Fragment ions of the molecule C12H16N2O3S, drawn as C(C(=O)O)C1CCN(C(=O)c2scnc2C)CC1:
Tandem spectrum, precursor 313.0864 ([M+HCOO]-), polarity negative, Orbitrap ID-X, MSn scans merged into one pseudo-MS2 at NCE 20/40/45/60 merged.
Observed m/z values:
(70.996, 100),
(267.081, 72),
(98.007, 43),
(185.008, 4)
